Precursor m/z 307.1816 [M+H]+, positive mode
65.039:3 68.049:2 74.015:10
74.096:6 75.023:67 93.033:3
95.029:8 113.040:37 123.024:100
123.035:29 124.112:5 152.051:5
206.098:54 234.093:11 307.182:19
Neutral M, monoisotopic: 306.1744
Give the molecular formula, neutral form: C17H23FN2O2
Tentative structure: CCCCNC(=O)C1CCN(C(=O)c2ccccc2F)CC1
Instrument: Orbitrap ID-X, MSn scans merged into one pseudo-MS2
Energy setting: NCE 20/30/40/60 merged
